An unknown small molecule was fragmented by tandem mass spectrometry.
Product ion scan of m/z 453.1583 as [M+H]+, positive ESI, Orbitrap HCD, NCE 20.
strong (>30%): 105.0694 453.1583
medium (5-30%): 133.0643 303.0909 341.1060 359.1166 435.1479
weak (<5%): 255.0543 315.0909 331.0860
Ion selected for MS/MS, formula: C23H25N4O4S+
Fragment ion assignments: 359.1166 C17H19N4O3S+; 341.1060 C17H17N4O2S+; 303.0909 C14H15N4O2S+; 133.0643 C9H9O+; 105.0694 C8H9+
Peak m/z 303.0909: C14H15N4O2S+
For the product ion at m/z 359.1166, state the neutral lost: C6H6O
Proposed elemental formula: C23H24N4O4S
Please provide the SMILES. Cn1c(=O)[nH]c(=O)c2c1nc(SCCc1ccccc1)n2CC(O)COc1ccccc1
